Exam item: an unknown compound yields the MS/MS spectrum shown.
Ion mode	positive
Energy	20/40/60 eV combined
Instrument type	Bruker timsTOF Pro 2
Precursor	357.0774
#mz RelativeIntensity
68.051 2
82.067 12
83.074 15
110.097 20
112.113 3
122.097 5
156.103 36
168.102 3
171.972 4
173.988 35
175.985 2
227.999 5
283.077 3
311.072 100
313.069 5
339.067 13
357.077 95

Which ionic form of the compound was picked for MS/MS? [M+H]+. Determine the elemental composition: C16H18Cl2N2O3. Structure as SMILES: CC1(C(=O)O)CCN(C2CCN(c3ccc(Cl)cc3Cl)C2=O)C1. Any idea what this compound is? 1'-(2,4-dichlorophenyl)-3-methyl-2'-oxo-[1,3'-bipyrrolidine]-3-carboxylic acid.
